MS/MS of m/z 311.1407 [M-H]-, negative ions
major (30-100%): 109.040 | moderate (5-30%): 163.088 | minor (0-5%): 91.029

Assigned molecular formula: C18H20N2O3. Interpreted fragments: 163.088 C9H11N2O-; 109.040 C5H5N2O-; 91.029 C5H3N2-. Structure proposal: c1(C(=O)N2CCC(C(=O)O)C2)cccn1CCc1ccccc1. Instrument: Bruker timsTOF Pro 2. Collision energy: 40 eV. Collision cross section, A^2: 186.1.
